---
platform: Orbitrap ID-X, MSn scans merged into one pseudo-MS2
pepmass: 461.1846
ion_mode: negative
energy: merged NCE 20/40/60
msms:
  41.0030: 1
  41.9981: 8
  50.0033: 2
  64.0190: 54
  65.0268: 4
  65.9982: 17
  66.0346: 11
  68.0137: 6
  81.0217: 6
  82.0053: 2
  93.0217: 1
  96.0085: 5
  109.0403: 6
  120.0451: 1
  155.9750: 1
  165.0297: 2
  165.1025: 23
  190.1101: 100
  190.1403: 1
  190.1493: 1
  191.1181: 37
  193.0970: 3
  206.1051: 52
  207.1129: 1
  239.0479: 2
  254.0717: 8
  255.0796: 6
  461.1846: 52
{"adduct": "[M-H]-", "formula": "C22H30N4O5S", "name": "1-{[5-(AZEPANE-1-CARBONYL)-1H-PYRROL-3-YL]SULFONYL}-N-[(FURAN-2-YL)METHYL]PIPERIDINE-3-CARBOXAMIDE", "smiles": "O=C(NCc1ccco1)C1CCCN(S(=O)(=O)c2c[nH]c(C(=O)N3CCCCCC3)c2)C1"}
